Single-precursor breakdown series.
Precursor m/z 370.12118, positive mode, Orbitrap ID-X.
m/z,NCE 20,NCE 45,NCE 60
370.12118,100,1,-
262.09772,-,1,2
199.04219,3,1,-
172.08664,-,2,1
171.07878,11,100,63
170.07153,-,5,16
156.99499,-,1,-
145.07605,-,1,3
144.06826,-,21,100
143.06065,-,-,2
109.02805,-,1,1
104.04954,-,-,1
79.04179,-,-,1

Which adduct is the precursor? [M+H]+. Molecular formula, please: C19H19N3O3S. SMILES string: CCCOc1ccc(S(=O)(=O)Nc2cccc(-c3cccnc3)n2)cc1.
